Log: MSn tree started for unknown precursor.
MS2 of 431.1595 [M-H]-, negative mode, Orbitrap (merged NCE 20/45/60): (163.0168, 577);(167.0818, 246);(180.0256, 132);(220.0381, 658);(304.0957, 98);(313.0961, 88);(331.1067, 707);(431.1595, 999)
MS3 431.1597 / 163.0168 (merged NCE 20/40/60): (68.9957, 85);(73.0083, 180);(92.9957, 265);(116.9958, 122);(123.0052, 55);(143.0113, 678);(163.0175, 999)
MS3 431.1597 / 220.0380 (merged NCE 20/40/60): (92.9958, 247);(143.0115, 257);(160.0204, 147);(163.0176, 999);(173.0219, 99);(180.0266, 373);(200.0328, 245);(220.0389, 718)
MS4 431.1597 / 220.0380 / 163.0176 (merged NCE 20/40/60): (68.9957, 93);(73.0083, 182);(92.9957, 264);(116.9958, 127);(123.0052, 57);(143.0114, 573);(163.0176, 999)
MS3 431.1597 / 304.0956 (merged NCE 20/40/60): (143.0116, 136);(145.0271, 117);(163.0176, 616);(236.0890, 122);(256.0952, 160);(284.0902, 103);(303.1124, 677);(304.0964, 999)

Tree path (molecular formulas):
C20H23F4N2O4-, minus C8H18FNO4 gives C12H5F3N-
Question: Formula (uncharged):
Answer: C20H24F4N2O4
Question: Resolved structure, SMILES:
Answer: FC(F)(F)c1cc(C(=O)CNC(=O)C2CCN(C(=O)OC(C)(C)C)CC2)ccc1F
